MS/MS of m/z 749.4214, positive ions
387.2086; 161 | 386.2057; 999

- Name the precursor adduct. [2M+Na]+
- Formula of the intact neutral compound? C19H29N3O4
- MS2 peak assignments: 386.2057 C19H29N3NaO4+
- MS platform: Bruker timsTOF Pro 2
- Collision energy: 60 eV
- Collision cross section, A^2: 284.5
